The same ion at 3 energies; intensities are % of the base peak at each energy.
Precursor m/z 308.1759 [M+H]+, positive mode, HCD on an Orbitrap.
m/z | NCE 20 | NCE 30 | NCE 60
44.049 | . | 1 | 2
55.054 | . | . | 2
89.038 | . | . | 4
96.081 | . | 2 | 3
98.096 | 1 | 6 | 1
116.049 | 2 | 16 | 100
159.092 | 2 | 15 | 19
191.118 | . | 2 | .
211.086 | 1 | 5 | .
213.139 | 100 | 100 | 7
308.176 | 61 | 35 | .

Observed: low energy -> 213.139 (C14H17N2+) base peak; high energy -> 116.049 (C8H6N+) base peak.
Q: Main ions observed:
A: 213.139 C14H17N2+, 159.092 C10H11N2+, 116.049 C8H6N+
Q: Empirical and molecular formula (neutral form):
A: C19H21N3O
Q: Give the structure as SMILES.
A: N#Cc1ccc(CN2CCCC(COc3ccncc3)C2)cc1
